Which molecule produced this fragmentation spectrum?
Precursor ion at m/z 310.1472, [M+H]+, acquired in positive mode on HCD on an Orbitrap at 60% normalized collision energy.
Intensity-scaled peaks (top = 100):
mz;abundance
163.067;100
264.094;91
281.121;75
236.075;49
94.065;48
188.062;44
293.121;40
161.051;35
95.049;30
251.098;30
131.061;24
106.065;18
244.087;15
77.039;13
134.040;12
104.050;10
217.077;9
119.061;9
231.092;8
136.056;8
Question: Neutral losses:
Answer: H3N (ammonia) to 293.121
Question: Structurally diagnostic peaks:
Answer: 77.039 = phenyl
Question: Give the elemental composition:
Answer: C17H16FN5
Question: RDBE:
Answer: 12
Question: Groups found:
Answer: primary amine; aniline nitrogen; benzene ring; pyrimidine; aryl fluoride
Question: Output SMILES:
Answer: NCc1ccc(Nc2ncc(F)c(Nc3ccccc3)n2)cc1
